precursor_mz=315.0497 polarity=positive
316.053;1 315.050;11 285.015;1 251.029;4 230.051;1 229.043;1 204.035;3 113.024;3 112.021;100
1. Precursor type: [M]+
2. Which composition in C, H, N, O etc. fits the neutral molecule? C15H13N3OS2
3. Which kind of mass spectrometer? Orbitrap ID-X
4. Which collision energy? NCE 20
